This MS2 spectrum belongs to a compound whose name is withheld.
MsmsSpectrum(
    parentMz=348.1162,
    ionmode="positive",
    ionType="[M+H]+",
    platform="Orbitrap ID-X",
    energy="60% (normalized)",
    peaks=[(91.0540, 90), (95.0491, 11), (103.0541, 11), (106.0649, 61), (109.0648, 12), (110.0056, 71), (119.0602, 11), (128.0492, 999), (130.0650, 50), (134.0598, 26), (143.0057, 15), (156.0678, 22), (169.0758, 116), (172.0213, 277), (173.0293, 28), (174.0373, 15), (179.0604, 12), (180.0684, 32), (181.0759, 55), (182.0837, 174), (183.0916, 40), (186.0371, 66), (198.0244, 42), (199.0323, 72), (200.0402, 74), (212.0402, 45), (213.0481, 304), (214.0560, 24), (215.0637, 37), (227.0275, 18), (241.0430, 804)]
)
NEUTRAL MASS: 347.1092
PRECURSOR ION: C20H18N3OS+
FORMULA: C20H17N3OS
RDBE: 14
SMILES: Cc1ccccc1NC(=O)c1cc2c(C)nn(-c3ccccc3)c2s1
NAME: 3-methyl-N-(2-methylphenyl)-1-phenyl-1H-thieno[2,3-c]pyrazole-5-carboxamide
